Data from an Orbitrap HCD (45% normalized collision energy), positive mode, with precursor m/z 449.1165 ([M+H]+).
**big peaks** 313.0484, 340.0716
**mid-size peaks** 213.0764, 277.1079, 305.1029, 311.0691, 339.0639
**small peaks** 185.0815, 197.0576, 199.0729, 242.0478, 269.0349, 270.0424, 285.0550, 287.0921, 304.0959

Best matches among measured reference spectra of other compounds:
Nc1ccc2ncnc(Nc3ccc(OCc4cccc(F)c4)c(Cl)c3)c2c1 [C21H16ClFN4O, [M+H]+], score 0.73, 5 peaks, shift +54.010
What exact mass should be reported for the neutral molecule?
448.1102
Formulas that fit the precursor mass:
C32H16O3 (-1.6 ppm), C12H20F3N6O7P (+2.0 ppm), C24H18ClFN4O2 (-2.2 ppm); 163 CHNOPSFCl formulas within 5 ppm
Which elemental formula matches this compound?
C24H18ClFN4O2
Interpreted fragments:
340.0716 C17H13ClN4O2+, 339.0639 C17H12ClN4O2+, 313.0484 C15H10ClN4O2+, 311.0691 C16H12ClN4O+, 305.1029 C17H13N4O2+
Class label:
Benzodiazines
Give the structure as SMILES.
C=CC(=O)Nc1ccc2ncnc(Nc3ccc(OCc4cccc(F)c4)c(Cl)c3)c2c1
Molecule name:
Allitinib
